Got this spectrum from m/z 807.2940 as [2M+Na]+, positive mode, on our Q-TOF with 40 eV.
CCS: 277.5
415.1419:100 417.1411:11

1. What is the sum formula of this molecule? C18H24N4O4S
